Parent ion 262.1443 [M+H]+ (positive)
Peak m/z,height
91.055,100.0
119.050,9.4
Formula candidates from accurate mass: C15H19NO3 (+2.0 ppm), C13H21F2NS (+2.9 ppm), C13H16FN5 (-7.5 ppm); 9 CHNOPSFCl formulas within 10 ppm. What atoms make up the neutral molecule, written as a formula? C15H19NO3. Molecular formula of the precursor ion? C15H20NO3+. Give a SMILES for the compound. Cc1ccccc1C(=O)NC1(C(=O)O)CCCCC1. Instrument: Bruker timsTOF Pro 2. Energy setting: 60 eV. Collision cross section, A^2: 158.7.
